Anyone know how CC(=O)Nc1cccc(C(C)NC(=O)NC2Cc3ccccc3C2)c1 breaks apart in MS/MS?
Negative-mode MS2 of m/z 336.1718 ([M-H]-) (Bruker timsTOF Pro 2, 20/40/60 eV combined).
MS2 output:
92.052:8[C6H6N-] 118.067:21[C8H8N-] 119.060:3 134.060:3[C8H8NO-] 135.093:40[C8H11N2-] 160.077:57[C10H10NO-] 177.103:62[C10H13N2O-] 178.099:26[C9H12N3O-] 203.084:60[C11H11N2O2-] 220.109:61[C11H14N3O2-] 294.161:9[C18H20N3O-] 336.172:100[C20H22N3O2-]
CCS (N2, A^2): 182.5
